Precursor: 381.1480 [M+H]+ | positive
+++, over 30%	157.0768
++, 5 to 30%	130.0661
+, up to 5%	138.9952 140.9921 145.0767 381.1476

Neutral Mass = 380.1404
Formula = C21H21ClN4O
Precursor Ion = C21H22ClN4O+
Fragments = 157.0768 C10H9N2+; 138.9952 C7H4ClO+; 130.0661 C9H8N+
Rdbe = 13
Name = 1-(4-chlorobenzoyl)-4-{[4-(1H-imidazol-1-yl)phenyl]methyl}piperazine
Smiles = O=C(c1ccc(Cl)cc1)N1CCN(Cc2ccc(-n3ccnc3)cc2)CC1
Instrument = Bruker timsTOF Pro 2
Collision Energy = 40 eV
Ccs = 207.6
